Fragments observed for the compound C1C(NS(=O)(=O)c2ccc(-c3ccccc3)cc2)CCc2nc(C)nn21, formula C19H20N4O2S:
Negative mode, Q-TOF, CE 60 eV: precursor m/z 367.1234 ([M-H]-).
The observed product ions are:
| m/z | rel. int. | ion |
|---|---|---|
| 79.981 | 3 | H2NO2S- |
| 96.057 | 8 | C4H6N3- |
| 141.070 | 3 |  |
| 153.071 | 18 | C12H9- |
| 168.082 | 100 |  |
| 169.067 | 13 |  |
| 217.035 | 3 | C12H9O2S- |
| 232.044 | 7 | C12H10NO2S- |
CCS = 195.4
